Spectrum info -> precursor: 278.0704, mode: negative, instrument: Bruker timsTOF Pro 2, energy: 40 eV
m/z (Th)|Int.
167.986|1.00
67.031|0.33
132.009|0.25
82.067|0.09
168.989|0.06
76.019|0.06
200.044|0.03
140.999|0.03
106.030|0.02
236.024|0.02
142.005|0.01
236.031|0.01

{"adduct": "[M-H]-", "formula": "C13H14ClN3O2", "groups": "amide; phenol; benzene ring; pyrazole; aryl chloride", "smiles": "CC(C)n1nccc1C(=O)Nc1ccc(O)c(Cl)c1"}
